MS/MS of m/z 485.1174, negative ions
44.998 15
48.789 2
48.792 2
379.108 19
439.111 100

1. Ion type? [M+HCOO]-
2. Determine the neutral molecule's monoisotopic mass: 440.1188
3. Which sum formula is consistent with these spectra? C18H24N4O5S2
4. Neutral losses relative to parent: CH2O2 (formic acid from the adduct) to 439.111
5. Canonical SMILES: c1(S(=O)(=O)N2CCSCC2)nn(CC)cc1C(=O)Nc1cc(OC)cc(OC)c1
6. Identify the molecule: N-(3,5-DIMETHOXYPHENYL)-1-ETHYL-3-(THIOMORPHOLINE-4-SULFONYL)-1H-PYRAZOLE-4-CARBOXAMIDE
7. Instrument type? Orbitrap ID-X
8. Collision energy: 15% (normalized)
